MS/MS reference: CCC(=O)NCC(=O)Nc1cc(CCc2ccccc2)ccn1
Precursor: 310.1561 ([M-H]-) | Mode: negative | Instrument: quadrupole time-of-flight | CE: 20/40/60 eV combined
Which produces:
30-100%: m/z 197.1091, 254.1308, 106.0540
5-30%: m/z 310.1559, 112.0403
0-5%: m/z 105.0462, 237.1043, 93.0465, 119.0608
Ion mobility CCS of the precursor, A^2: 188.3
